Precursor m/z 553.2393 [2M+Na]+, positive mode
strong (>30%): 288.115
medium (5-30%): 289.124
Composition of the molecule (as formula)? C13H19N3OS
Which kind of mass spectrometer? Bruker timsTOF Pro 2
CE: 20 eV
CCS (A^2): 231.3
